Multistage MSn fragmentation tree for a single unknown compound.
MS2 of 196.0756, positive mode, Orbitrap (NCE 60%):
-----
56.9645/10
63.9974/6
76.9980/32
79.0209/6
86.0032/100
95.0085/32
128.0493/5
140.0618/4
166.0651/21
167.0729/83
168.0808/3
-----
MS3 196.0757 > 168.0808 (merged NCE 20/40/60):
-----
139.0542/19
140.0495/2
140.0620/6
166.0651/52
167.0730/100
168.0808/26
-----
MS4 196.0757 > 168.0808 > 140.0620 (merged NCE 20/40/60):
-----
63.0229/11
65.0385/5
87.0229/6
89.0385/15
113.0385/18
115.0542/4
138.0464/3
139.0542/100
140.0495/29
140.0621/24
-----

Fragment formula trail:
C13H10NO+ -(CO)-> C12H10N+ -(CH2N)-> C11H8+
Adduct: [M+H-H2O]+
Formula: C13H11NO2
Smiles: O=C(O)C1(c2nccc3ccccc23)CC1
